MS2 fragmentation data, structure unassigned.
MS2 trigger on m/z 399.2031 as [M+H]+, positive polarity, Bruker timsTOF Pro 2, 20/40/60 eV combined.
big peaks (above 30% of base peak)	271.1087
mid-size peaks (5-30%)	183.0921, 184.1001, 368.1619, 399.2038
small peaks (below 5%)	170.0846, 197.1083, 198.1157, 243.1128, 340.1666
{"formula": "C21H26N4O4", "smiles": "CNC(=O)C1CCCN1C(=O)c1ccc(-n2nc(C)c(CCC(=O)O)c2C)cc1"}
